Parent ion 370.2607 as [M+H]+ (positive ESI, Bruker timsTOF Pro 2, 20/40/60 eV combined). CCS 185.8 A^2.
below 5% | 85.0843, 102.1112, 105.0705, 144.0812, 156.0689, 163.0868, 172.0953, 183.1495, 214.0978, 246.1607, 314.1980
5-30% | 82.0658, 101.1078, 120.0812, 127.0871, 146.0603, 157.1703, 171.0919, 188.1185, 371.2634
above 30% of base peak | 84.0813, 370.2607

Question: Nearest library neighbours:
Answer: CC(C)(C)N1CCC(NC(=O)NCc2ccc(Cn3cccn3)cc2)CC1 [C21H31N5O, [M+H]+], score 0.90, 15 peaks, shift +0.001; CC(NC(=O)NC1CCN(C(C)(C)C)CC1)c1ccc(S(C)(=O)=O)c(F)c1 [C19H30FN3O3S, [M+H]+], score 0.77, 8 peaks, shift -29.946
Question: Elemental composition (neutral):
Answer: C21H31N5O
Question: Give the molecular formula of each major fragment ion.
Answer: 188.1185 C11H14N3+, 171.0919 C11H11N2+, 146.0603 C9H8NO+, 127.0871 C6H11N2O+, 120.0812 C8H10N+, 101.1078 C5H13N2+, 84.0813 C5H10N+, 82.0658 C5H8N+
Question: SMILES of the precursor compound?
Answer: CC(C)(C)N1CCC(NC(=O)NCc2cccc(Cn3cccn3)c2)CC1
